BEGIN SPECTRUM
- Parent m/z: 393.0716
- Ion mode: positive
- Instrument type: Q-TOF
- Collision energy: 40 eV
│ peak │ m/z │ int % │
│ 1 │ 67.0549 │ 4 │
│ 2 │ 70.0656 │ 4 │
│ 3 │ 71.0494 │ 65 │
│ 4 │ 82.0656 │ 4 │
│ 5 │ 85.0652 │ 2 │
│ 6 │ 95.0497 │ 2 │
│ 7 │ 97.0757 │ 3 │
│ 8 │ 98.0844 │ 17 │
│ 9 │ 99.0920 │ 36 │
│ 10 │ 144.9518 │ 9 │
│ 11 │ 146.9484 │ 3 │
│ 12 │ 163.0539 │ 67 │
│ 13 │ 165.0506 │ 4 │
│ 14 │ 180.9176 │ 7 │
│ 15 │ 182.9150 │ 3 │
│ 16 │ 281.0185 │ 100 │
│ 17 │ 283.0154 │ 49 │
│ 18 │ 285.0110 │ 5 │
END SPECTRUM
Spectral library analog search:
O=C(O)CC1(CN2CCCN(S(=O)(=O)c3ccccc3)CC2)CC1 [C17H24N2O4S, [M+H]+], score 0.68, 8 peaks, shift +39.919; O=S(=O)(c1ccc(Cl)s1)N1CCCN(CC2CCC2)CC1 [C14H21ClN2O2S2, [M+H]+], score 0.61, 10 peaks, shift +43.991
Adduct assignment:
[M+H]+
Determine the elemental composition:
C15H21ClN2O4S2
Parent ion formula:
C15H22ClN2O4S2+
Functional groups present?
amide; sulfonamide; thiophene; aryl chloride
Deduced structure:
O=C(CC1CCCO1)N1CCCN(S(=O)(=O)c2ccc(Cl)s2)CC1
Title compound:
1-{4-[(5-chlorothiophen-2-yl)sulfonyl]-1,4-diazepan-1-yl}-2-(oxolan-2-yl)ethan-1-one
